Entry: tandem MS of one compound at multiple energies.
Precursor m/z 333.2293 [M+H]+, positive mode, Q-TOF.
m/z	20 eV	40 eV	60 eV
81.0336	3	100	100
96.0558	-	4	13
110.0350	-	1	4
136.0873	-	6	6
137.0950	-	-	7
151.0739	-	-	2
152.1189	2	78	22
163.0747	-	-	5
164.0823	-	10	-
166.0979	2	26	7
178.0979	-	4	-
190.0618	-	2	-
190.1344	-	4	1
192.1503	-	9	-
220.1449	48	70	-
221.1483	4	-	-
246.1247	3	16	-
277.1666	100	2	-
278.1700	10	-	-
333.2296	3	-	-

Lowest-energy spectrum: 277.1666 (C14H21N4O2+) on top. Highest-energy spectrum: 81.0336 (C5H5O+) on top.
Which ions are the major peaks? 277.1666 C14H21N4O2+; 246.1247 C13H16N3O2+; 220.1449 C12H18N3O+; 166.0979 C8H12N3O+; 81.0336 C5H5O+
Give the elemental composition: C18H28N4O2
Predicted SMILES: CN(Cc1ccoc1)C(=O)Nc1cc(C(C)(C)C)nn1C(C)(C)C
